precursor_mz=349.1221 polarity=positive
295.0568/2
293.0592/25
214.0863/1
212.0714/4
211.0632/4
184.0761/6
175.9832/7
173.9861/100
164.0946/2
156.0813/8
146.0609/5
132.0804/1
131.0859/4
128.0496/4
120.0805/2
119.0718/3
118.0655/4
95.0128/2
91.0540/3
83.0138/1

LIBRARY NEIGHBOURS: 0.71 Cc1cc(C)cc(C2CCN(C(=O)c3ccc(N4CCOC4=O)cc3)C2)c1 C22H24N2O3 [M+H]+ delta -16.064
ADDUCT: [M+H]+
NEUTRAL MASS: 348.1144
CANDIDATE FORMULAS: C17H20N2O4S (+1.3 ppm), C11H26Cl2N4O2S (-1.5 ppm), C16H23F2O2PS (+6.8 ppm), C19H18F2O4 (-7.2 ppm); 93 CHNOPSFCl formulas within 10 ppm
FORMULA: C17H20N2O4S
GROUPS: amide, sulfonamide, benzene ring, furan
SMILES: C1CN(C(=O)c2coc(S(N)(=O)=O)c2)c2ccc(C(C)(C)C)cc21
INSTRUMENT: Bruker timsTOF Pro 2
COLLISION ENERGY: 40 eV
CCS: 192.7
